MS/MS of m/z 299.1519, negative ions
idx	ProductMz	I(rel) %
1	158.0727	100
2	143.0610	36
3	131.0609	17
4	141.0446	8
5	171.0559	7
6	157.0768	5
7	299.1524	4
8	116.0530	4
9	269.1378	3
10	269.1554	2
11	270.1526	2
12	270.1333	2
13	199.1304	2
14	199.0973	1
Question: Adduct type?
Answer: [M-H]-
Question: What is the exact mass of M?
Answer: 300.1586
Question: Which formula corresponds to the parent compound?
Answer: C16H20N4O2
Question: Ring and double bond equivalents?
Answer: 9
Question: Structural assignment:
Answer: Cc1cccc2c(NC3CCCN(CCO)C3=O)ncnc12
Question: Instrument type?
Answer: Bruker timsTOF Pro 2
Question: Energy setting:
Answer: 40 eV
Question: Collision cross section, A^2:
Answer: 174.2
